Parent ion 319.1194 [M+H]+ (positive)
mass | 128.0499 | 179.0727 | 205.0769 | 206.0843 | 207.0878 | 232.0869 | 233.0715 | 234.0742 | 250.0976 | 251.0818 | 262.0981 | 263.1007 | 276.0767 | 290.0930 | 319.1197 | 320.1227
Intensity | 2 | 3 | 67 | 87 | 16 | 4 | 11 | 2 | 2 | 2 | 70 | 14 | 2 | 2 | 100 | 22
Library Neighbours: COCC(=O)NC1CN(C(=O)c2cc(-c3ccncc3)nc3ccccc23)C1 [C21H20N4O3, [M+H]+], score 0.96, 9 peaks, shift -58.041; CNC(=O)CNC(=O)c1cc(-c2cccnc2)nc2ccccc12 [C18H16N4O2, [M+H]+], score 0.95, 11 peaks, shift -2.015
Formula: C18H14N4O2
Fragments: 262.0981 C16H12N3O+; 206.0843 C14H10N2+; 205.0769 C14H9N2+
Groups: amide, lactam, benzene ring, pyridine
Smiles: c1(-c2cc(C(=O)N3CNC(=O)C3)c3ccccc3n2)cccnc1
Instrument: Bruker timsTOF Pro 2
Collision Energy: 20/40/60 eV combined
Ccs: 185.5
